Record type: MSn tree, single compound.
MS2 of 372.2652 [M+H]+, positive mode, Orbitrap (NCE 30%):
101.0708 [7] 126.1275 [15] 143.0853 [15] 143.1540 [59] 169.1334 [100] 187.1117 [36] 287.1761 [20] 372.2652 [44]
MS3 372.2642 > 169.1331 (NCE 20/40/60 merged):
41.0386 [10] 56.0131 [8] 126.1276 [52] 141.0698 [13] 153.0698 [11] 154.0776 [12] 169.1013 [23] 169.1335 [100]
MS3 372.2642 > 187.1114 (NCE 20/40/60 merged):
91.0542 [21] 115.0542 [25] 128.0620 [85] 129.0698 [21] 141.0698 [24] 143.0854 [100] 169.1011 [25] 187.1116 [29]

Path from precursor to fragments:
C22H34N3O2+ -(C13H17NO)-> C9H17N2O+
C22H34N3O2+ -(C9H19N3O)-> C13H15O+
formula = C22H33N3O2
smiles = CC(CN1CCCCC1)NC(=O)NC1c2ccccc2CC12CCOCC2
